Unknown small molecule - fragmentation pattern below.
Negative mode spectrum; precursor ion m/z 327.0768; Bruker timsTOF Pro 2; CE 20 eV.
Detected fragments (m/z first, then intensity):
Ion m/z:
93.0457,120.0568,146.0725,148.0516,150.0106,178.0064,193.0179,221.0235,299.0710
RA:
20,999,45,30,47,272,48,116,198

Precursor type [M-H]-; M(neutral) = 327.0768 + 1.0073 = 328.0841 Da.
formula_candidates=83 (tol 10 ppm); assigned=C15H13ClN6O; error=+0.4 ppm; rdbe=12
Peak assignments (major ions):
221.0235 C9H6ClN4O-, loss of C6H6N2
146.0725 C8H8N3-, loss of C7H4ClN3O
120.0568 C6H6N3-, loss of C9H6ClN3O
Fragment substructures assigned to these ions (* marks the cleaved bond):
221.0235 *N(*)C(=O)c1cn(-c2ccc(Cl)cc2)nn1
146.0725 *c1ccc(-n2cc(*)nn2)cc1
120.0568 *N1CCc2nc[nH]c2C1
We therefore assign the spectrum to O=C(c1cn(-c2ccc(Cl)cc2)nn1)N1CCc2nc[nH]c2C1, a compound of formula C15H13ClN6O.
